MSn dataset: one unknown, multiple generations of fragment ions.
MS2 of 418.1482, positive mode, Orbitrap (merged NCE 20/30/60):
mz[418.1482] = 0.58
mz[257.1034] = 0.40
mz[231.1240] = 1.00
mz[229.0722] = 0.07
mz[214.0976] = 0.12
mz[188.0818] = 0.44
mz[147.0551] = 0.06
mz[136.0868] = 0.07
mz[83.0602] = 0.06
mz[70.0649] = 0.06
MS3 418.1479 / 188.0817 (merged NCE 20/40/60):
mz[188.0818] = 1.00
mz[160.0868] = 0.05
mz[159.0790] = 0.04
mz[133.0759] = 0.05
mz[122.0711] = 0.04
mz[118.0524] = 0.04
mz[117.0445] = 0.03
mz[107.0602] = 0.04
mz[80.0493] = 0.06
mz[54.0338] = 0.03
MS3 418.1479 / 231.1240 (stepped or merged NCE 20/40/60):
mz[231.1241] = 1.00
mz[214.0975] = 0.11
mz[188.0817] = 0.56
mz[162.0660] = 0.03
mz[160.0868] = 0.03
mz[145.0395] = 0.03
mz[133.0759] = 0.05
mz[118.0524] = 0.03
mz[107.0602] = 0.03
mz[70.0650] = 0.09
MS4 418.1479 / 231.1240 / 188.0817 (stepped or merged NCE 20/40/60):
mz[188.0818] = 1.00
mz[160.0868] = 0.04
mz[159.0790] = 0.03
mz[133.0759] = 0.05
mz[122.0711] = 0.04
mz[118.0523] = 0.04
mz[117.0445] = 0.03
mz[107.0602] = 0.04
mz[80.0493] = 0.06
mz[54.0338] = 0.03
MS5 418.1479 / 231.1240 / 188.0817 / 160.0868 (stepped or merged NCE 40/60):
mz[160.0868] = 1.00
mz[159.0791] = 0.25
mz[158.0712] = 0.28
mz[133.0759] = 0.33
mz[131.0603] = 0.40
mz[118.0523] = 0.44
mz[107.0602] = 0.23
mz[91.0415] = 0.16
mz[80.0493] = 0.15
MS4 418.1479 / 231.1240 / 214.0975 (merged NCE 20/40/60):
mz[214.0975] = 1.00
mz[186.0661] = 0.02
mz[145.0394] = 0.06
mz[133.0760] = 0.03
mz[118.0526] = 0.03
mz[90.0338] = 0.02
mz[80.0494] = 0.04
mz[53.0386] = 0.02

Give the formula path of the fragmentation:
C20H19F3N5O2+, minus C10H9F3N2O gives C10H10N3O+
C20H19F3N5O2+, minus C8H4F3NO gives C12H15N4O+, minus C2H5N gives C10H10N3O+, minus CO gives C9H10N3+
C20H19F3N5O2+, minus C8H4F3NO gives C12H15N4O+, minus H3N gives C12H12N3O+
ADDUCT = [M+H]+
FORMULA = C20H18F3N5O2
SMILES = FC(F)(F)c1ccc(NC(=O)N2CCN(c3ccc(-c4ccco4)nn3)CC2)cc1
